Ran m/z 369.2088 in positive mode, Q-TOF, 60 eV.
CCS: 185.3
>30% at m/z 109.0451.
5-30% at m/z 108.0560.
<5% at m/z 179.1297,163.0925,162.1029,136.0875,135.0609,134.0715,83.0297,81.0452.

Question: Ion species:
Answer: [M+H]+
Question: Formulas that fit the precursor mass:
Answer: C21H25FN4O (+0.8 ppm), C14H33N4O3PS (+1.2 ppm), C20H32O4S (-1.6 ppm), C18H31F3O2S (+5.0 ppm), C18H35ClFO2P (-8.7 ppm); 48 CHNOPSFCl formulas within 10 ppm
Question: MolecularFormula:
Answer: C21H25FN4O
Question: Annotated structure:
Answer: C(=O)(NC1CCN(c2cccnn2)CC1)C1(c2ccccc2F)CCCC1
